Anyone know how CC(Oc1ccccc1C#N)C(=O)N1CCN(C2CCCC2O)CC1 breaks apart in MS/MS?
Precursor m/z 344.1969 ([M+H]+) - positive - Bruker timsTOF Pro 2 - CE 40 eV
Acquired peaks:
96.0815|35 109.0892|22 110.0967|20 114.0919|100 146.0608|75 151.1237|33 260.1401|20 326.1873|25
Collision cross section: 178.6
